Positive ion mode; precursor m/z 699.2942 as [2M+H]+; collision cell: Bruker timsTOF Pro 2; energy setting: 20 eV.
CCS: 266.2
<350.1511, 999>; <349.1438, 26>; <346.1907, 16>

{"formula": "C20H19N3O3"}
